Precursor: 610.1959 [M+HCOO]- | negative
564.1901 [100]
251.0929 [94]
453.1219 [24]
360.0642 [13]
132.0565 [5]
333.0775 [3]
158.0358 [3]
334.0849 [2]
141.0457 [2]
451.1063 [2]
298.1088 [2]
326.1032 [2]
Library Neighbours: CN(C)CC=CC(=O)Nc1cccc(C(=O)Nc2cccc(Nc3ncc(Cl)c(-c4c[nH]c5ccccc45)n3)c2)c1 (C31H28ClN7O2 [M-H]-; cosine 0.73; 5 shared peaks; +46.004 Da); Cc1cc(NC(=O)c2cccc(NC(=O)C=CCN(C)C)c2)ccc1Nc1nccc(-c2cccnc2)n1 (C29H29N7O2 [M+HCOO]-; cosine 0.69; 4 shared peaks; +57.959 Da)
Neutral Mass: 565.1993
Formula: C31H28ClN7O2
Smiles: CN(C)CC=CC(=O)Nc1ccc(C(=O)Nc2cccc(Nc3ncc(Cl)c(-c4c[nH]c5ccccc45)n3)c2)cc1
Name: THZ1
Instrument: Orbitrap ID-X
Collision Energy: merged NCE 15/20/60
